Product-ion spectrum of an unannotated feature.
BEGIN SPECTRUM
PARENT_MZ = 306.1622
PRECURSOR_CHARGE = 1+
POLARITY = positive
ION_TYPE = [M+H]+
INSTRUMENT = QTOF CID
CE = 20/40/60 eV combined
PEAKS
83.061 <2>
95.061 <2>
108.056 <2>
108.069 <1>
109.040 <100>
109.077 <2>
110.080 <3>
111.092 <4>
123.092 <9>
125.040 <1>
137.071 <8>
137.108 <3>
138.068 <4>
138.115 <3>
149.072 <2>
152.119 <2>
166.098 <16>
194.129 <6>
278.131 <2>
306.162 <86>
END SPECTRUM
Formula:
C16H20FN3O2
Structure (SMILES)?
CCn1nc(C)cc1C(=O)NCC(C)Oc1cccc(F)c1
Give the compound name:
1-ethyl-N-[2-(3-fluorophenoxy)propyl]-3-methyl-1H-pyrazole-5-carboxamide
